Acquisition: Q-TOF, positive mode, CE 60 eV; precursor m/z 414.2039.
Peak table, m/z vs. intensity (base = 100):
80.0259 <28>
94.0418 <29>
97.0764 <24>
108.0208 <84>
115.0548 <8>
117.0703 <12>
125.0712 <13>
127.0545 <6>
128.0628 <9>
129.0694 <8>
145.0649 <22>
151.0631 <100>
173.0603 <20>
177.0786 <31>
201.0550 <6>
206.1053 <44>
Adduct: [M+H]+
Precursor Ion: C22H28N3O5+
Fragments: 206.1053 C11H14N2O2+; 177.0786 C10H11NO2+; 151.0631 C8H9NO2+; 145.0649 C10H9O+; 97.0764 C5H9N2+
Formula: C22H27N3O5
Rdbe: 11
Groups: amide, tertiary amine, benzene ring, piperazine, morpholine, furan
Smiles: O=C(CN1CCN(C(=O)c2ccc(COc3ccccc3)o2)CC1)N1CCOCC1
